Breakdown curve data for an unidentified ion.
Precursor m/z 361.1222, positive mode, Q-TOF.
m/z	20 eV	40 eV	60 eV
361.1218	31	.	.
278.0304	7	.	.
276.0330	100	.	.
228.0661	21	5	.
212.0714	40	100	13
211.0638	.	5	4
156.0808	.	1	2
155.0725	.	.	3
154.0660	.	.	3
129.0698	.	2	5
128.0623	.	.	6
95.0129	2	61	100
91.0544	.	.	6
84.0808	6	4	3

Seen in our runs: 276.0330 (C13H10NO4S+) tops the low-energy scan, 95.0129 (C5H3O2+) tops the high-energy scan.
{"adduct": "[M+H]+", "fragments": "276.0330 C13H10NO4S+; 212.0714 C13H10NO2+; 95.0129 C5H3O2+", "formula": "C18H20N2O4S", "smiles": "O=C(c1ccco1)N1CCc2cc(S(=O)(=O)N3CCCCC3)ccc21", "name": "1-(furan-2-carbonyl)-5-(piperidine-1-sulfonyl)-2,3-dihydro-1H-indole"}
